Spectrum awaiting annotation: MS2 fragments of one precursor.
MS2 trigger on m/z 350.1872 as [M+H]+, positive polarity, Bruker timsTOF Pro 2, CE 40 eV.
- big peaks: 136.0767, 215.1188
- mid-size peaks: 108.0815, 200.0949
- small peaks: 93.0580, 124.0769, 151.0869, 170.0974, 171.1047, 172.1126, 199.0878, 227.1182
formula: C21H23N3O2
smiles: Cc1cc(C)c(CNC(=O)c2cc(C(C)C)nc3ccccc23)c(=O)[nH]1
